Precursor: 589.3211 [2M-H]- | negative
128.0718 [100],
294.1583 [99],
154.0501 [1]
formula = C13H21N5O3
precursor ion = C26H41N10O6-
rdbe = 6
smiles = CCc1nncn1CCNC(=O)NC1CCC(C(=O)O)C1
instrument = Bruker timsTOF Pro 2
collision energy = 40 eV
ccs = 238.5
